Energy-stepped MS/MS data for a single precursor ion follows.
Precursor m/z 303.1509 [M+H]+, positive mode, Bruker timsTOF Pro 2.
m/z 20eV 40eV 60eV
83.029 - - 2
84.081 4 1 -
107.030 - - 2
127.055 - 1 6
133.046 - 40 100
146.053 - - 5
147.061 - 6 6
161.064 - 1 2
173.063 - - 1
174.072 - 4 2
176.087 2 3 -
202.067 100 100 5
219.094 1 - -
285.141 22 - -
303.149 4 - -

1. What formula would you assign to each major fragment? 285.141 C17H18FN2O+; 202.067 C12H9FNO+
2. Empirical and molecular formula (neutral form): C17H19FN2O2
3. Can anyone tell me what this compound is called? 5-(4-fluorophenyl)-N-{[1-(hydroxymethyl)cyclopropyl]methyl}-1-methyl-1H-pyrrole-2-carboxamide
4. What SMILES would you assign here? Cn1c(C(=O)NCC2(CO)CC2)ccc1-c1ccc(F)cc1
